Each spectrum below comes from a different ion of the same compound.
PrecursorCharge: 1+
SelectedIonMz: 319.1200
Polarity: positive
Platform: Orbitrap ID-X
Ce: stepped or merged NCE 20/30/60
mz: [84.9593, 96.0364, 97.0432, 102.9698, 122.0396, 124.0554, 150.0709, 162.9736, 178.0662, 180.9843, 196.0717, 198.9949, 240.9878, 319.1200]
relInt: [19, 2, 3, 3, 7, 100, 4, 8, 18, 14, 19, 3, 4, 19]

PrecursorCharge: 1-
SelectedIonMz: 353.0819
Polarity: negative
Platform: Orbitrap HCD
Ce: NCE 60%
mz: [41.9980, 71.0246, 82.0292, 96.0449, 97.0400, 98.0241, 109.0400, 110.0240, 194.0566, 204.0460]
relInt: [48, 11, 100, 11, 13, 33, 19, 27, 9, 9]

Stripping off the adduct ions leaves 318.1127 from 319.1200 as [M+H]+; 318.1125 from 353.0819 as [M+Cl]-.
Q: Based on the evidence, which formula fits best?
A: C15H15FN4O3
Q: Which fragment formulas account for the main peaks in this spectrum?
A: from the [M+Cl]- precursor, 98.0241 C4H4NO2-, 96.0449 C5H6NO-, 82.0292 C4H4NO-, 71.0246 C2H3N2O-, 41.9980 CNO-
Q: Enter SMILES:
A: Cc1noc(CNC(=O)C2CC(=O)N(c3ccc(F)cc3)C2)n1
